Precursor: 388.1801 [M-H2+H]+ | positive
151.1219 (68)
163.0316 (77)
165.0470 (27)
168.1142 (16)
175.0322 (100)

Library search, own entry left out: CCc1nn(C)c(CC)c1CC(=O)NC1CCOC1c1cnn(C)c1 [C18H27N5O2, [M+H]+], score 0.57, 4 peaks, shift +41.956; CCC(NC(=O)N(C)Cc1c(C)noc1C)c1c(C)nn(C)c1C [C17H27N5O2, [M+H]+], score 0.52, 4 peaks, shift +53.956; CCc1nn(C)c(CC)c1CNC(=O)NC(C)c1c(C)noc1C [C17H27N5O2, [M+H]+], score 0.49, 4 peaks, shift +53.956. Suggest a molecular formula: C21H28ClN3O2. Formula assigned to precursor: C21H27ClN3O2+. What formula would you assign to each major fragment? 175.0322 C11H8Cl+, 168.1142 C8H14N3O+, 165.0470 C10H10Cl+, 163.0316 C10H8Cl+, 151.1219 C9H15N2+. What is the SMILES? CCc1nn(C)c(CC)c1CC(=O)NC1(Cc2ccc(Cl)cc2)CCOC1. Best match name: N-{3-[(4-chlorophenyl)methyl]oxolan-3-yl}-2-(3,5-diethyl-1-methyl-1H-pyrazol-4-yl)acetamide. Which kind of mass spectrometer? Bruker timsTOF Pro 2. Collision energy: 40 eV. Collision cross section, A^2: 204.1.
